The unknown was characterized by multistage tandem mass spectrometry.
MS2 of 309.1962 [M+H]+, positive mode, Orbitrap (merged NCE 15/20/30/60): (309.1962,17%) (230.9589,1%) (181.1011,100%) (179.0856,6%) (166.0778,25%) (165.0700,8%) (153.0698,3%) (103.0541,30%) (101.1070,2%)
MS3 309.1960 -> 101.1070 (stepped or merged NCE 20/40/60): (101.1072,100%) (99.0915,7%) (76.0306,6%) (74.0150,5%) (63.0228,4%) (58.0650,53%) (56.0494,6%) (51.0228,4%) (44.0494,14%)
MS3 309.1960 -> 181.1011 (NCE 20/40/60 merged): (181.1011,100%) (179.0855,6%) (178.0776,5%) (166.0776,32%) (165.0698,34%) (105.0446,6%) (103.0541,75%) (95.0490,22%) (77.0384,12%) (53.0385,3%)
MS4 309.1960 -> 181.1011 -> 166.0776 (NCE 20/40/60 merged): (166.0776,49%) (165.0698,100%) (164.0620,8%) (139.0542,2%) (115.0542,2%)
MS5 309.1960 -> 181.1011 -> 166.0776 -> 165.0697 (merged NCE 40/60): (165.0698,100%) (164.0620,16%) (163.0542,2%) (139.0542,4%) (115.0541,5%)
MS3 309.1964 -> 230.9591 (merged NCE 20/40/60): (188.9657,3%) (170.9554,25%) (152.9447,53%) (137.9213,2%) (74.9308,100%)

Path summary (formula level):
C20H25N2O+ -(C15H12O)-> C5H13N2+
C20H25N2O+ -(C6H12N2O)-> C14H13+ -(CH3)-> C13H10+ -(H)-> C13H9+
Top-ranked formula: C20H24N2O. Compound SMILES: CN1CCN(C(=O)C(C)(c2ccccc2)c2ccccc2)CC1.
